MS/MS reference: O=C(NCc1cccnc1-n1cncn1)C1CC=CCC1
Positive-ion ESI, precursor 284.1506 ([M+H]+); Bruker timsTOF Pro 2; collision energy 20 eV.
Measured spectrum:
Weak [<5%]: 79.0545,109.0654
Medium [5-30%]: 159.0673
Strong [>30%]: 81.0703,176.0940,284.1510
Ion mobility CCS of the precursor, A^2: 164.7
